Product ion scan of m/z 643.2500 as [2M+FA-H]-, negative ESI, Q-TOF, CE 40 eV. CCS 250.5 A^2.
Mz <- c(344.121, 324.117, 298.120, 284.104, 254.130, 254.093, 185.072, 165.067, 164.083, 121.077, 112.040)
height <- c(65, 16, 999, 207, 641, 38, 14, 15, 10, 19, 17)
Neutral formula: C16H17N3O3
Main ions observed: 298.120 C16H16N3O3-; 284.104 C15H14N3O3-; 254.130 C15H16N3O-
Canonical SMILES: O=C(Nc1ccc(C)c(C(=O)O)c1)c1c(C2CC2)cnn1C
